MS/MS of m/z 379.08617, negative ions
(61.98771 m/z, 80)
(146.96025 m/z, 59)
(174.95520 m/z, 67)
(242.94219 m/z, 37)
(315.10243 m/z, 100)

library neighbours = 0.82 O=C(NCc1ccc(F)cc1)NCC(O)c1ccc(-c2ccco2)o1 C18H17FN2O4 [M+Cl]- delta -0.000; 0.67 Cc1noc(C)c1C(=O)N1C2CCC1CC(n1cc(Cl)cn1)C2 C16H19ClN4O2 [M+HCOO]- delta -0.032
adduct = [M+Cl]-
candidate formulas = C14H16N8OS (0.0 ppm), C20H21ClO3 (-3.4 ppm), C8H19Cl2FN10 (+3.6 ppm); 42 CHNOPSFCl formulas within 5 ppm
formula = C14H16N8OS
smiles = n1cccnc1NCCNC(=O)c1c(-n2cnnn2)sc(C)c1C
instrument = Orbitrap ID-X
collision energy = NCE 15/20/60 merged
